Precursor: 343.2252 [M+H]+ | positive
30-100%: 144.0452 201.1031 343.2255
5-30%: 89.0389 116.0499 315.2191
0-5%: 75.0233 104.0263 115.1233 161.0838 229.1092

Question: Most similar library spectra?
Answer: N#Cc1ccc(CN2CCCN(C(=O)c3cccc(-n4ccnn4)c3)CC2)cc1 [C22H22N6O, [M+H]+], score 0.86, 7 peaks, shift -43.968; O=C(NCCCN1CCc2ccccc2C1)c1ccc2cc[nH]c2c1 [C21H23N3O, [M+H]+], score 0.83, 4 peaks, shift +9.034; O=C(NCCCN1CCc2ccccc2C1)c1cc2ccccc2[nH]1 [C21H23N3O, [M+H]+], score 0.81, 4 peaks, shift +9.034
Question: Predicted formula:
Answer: C18H26N6O
Question: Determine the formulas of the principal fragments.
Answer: 201.1031 C12H13N2O+; 144.0452 C9H6NO+; 116.0499 C8H6N+
Question: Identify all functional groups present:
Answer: amide; tertiary amine; benzene ring
Question: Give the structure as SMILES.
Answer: CN1CCCN(CCCNC(=O)c2ccc(-n3ccnn3)cc2)CC1
Question: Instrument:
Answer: Bruker timsTOF Pro 2
Question: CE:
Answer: stepped 20/40/60 eV
